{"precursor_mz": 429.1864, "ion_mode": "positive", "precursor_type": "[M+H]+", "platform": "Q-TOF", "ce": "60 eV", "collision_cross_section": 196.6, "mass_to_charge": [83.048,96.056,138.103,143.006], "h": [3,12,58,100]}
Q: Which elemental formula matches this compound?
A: C23H26ClFN4O
Q: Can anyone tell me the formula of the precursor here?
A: C23H27ClFN4O+
Q: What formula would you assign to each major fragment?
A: 143.006 C7H5ClF+, 138.103 C7H12N3+, 96.056 C4H6N3+
Q: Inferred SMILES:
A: CC(NCc1ccc(OCc2c(F)cccc2Cl)cc1)c1nnc2n1CCCCC2
